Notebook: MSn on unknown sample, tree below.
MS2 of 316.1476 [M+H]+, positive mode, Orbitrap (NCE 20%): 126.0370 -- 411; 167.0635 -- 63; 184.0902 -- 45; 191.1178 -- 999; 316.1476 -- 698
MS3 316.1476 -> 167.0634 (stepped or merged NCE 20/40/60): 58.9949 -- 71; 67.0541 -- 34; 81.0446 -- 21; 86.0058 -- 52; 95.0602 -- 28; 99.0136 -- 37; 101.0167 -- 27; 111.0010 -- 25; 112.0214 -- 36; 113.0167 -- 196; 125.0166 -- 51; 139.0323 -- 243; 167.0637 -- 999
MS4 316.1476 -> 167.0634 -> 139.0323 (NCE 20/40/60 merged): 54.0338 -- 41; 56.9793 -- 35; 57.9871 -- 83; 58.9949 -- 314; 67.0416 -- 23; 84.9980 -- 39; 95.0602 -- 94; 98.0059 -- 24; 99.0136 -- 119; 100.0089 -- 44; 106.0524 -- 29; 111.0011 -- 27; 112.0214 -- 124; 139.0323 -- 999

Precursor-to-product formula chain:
C17H22N3OS+ -(C9H11NO)-> C8H11N2S+ -(C2H4)-> C6H7N2S+
Empirical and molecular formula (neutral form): C17H21N3OS
Report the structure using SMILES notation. Cc1nc(C)c(CN2CC3CC(C2)c2cccc(=O)n2C3)s1
